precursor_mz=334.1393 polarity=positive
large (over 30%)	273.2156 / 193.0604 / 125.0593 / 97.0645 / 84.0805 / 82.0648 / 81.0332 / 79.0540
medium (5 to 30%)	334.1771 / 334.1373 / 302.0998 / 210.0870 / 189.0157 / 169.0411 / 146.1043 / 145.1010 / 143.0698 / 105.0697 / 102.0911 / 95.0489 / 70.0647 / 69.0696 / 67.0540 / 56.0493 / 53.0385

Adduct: [M+H]+
Formula: C16H19N3O5
Fragments: 125.0593 C7H9O2+; 97.0645 C6H9O+; 82.0648 C5H8N+; 81.0332 C5H5O+; 79.0540 C6H7+
Smiles: c1oc(=O)[nH]c1C(=O)N1CC2C(C1)C2NC(=O)C1CC2CCC1O2
Instrument: Orbitrap ID-X, MSn scans merged into one pseudo-MS2
Collision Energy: NCE 20/30/40/60 merged
